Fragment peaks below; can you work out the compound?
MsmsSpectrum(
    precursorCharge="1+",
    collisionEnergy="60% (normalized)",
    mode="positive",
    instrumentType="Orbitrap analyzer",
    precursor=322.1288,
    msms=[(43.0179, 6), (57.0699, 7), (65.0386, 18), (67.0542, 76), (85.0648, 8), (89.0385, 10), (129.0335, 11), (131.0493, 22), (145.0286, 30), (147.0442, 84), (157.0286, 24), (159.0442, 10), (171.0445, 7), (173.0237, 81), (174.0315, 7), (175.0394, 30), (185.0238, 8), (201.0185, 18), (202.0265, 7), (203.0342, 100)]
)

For [M+NH4]+ the neutral molecule weighs 322.1288 - 18.0338 = 304.0950.
The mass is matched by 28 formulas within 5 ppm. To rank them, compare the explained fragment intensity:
C16H16O6 +0.9 ppm, 95%
C17H12N4O2 -3.5 ppm, 56%
C8H14FN8O2P -3.8 ppm, 56%
C8H18ClFN4O5 0.0 ppm, 49%
C10H17N4O5P +4.3 ppm, 48%
Peak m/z 173.0237 is consistent with C10H5O3+, a subformula of C16H16O6 but not of C17H12N4O2.
C16H16O6 was retained as the molecular formula: +0.9 ppm, RDBE 9, best fragment agreement.
Main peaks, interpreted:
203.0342 C11H7O4+, loss of C5H13NO2
175.0394 C10H7O3+, loss of C6H13NO3
173.0237 C10H5O3+, loss of C6H15NO3
157.0286 C10H5O2+, loss of C6H15NO4
67.0542 C5H7+, loss of C11H13NO6
These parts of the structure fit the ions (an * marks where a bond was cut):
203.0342 *Oc1c2occc2cc2ccc(=O)oc12
Answer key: Heraclenol (C16H16O6); SMILES CC(C)(O)C(O)COc1c2occc2cc2ccc(=O)oc12
Stereochemistry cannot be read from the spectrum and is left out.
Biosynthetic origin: Shikimates and Phenylpropanoids; Coumarins; Furocoumarins
